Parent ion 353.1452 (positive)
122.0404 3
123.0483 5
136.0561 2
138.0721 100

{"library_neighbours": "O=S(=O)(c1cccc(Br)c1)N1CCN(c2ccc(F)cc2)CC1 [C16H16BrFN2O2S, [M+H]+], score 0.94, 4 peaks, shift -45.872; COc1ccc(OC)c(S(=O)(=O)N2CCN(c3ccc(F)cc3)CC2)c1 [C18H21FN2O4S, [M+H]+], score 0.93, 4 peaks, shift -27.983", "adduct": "[M+H]+", "candidate_formulas": "C16H21FN4O2S (+2.8 ppm), C16H24N4OS2 (-3.5 ppm), C15H23ClF2N2O3 (+4.0 ppm), C9H18F2N10OS (+7.2 ppm), C8H20ClF3N8O2 (+8.3 ppm); 76 CHNOPSFCl formulas within 10 ppm", "formula": "C16H21FN4O2S", "fragments": "138.0721 C8H9FN+", "smiles": "CCCn1cnc(S(=O)(=O)N2CCN(c3ccc(F)cc3)CC2)c1", "instrument": "Bruker timsTOF Pro 2", "collision_energy": "60 eV", "ccs": "180.8"}
